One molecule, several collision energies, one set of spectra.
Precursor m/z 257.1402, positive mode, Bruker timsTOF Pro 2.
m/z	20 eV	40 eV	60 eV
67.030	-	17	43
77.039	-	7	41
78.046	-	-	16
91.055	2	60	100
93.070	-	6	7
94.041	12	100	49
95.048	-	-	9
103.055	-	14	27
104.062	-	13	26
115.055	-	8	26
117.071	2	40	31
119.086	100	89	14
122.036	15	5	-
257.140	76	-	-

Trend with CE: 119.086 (C9H11+) dominant early, 91.055 (C7H7+) dominant late.
ADDUCT: [M+H]+
FORMULA: C14H16N4O
SMILES: Cc1ccc(CCNC(=O)c2nccnc2N)cc1
